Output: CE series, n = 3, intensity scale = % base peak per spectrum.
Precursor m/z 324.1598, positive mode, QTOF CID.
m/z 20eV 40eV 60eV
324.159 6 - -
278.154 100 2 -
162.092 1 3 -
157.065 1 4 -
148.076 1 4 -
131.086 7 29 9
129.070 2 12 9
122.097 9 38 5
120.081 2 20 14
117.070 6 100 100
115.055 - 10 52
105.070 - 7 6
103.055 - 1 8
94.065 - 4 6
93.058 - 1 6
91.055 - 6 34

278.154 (C19H20NO+) is most intense at low collision energy but is overtaken by 117.070 (C9H9+) at high collision energy.
adduct: [M+H]+
formula: C20H21NO3
smiles: CC(C(=O)O)c1cccc(NC(=O)CC2CCc3ccccc32)c1
